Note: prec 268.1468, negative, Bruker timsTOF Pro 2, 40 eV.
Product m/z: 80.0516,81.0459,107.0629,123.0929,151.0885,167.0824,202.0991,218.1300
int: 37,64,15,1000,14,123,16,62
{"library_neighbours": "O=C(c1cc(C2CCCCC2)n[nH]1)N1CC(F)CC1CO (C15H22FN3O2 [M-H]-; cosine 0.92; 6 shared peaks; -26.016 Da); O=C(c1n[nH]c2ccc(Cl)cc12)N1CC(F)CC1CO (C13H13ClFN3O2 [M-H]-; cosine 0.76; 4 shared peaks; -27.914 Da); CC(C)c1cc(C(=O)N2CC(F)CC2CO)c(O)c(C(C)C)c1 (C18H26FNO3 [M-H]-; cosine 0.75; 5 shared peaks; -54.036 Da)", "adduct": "[M-H]-", "formula": "C13H20FN3O2", "precursor_ion": "C13H19FN3O2-", "fragments": "218.1300 C12H16N3O-, 123.0929 C7H11N2-", "rdbe": "5", "smiles": "CC(C)(C)c1cc(C(=O)N2CC(F)CC2CO)[nH]n1"}
